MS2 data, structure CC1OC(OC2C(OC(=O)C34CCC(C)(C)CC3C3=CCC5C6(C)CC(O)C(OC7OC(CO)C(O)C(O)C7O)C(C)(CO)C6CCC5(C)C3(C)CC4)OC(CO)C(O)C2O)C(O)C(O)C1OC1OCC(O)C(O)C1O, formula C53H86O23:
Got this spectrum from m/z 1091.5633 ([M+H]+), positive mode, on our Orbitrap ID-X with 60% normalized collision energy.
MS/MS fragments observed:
strong (>30%): 83.0492 85.0285 [C4H5O2+] 95.0857 105.0701 107.0858 119.0859 133.1015 145.1017
